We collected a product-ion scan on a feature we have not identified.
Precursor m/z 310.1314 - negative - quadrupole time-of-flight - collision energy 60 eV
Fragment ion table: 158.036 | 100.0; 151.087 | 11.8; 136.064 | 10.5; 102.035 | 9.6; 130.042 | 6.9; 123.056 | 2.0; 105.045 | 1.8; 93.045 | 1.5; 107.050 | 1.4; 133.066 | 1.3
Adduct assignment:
[M-H]-
Determine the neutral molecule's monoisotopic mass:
311.1382
Which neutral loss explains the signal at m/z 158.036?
C8H12N2O
Identify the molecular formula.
C16H17N5O2
Anyone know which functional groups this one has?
amide; benzene ring; pyrazole
SMILES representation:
CCc1n[nH]c(=O)c(C(=O)Nc2ccc3[nH]ncc3c2)c1CC
